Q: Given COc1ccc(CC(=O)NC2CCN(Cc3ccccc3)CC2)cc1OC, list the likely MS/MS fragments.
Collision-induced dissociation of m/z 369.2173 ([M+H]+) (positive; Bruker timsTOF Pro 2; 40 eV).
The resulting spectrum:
peaks:
  82.066: 4  # C5H8N+
  84.081: 6  # C5H10N+
  91.055: 100  # C7H7+
  105.071: 3  # C8H9+
  151.076: 21  # C9H11O2+
  172.112: 2  # C12H14N+
  174.128: 37  # C12H16N+
  209.097: 3
  241.122: 5
  262.144: 3  # C15H20NO3+
  369.217: 3  # C22H29N2O3+
Collision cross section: 195.8
